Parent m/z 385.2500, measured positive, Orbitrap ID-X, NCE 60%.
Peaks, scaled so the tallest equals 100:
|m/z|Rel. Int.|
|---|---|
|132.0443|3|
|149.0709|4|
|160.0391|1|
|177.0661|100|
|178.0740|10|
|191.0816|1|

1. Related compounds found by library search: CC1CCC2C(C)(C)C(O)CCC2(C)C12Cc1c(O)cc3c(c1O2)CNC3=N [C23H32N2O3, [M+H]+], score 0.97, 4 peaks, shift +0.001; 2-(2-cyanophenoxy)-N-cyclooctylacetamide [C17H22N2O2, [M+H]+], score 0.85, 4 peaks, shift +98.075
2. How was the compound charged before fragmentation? [M+H]+
3. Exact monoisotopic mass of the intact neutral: 384.2413
4. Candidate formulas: C16H38ClN4O2P (+1.6 ppm), C21H29FN6 (-2.7 ppm), C14H34FN6O3P (+3.4 ppm), C23H32N2O3 (+3.7 ppm); 23 CHNOPSFCl formulas within 5 ppm
5. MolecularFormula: C23H32N2O3
6. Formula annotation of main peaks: 178.0740 C9H10N2O2+; 177.0661 C9H9N2O2+; 149.0709 C8H9N2O+
7. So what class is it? Organoheterocyclic compounds > Isoindoles and derivatives > Isoindoles
8. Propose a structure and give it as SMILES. OC1CCC2(C)C(CCC(C)C23Cc2c(O)cc4c(c2O3)C(N)=NC4)C1(C)C
